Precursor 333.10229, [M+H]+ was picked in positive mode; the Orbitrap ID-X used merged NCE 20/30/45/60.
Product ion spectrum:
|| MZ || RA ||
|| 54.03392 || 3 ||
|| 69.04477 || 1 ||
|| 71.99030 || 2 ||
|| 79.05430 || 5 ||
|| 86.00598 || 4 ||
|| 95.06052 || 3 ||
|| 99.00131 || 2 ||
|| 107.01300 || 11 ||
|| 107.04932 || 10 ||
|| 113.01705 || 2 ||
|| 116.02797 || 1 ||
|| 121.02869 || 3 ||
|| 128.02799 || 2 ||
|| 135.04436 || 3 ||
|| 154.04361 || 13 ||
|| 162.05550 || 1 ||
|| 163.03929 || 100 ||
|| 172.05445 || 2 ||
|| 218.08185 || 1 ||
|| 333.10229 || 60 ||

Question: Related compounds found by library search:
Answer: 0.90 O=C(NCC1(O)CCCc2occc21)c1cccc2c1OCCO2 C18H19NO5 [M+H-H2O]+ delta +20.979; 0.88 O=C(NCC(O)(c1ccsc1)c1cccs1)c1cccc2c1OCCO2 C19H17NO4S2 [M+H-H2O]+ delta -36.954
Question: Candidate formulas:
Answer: C13H10F2N8O (+1.4 ppm), C15H16N4O3S (+2.1 ppm), C10H23Cl2N4O2P (+4.4 ppm); 42 CHNOPSFCl formulas within 5 ppm
Question: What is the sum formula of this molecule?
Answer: C15H16N4O3S
Question: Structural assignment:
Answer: Cc1nnc(N2CC(NC(=O)c3cccc4c3OCCO4)C2)s1
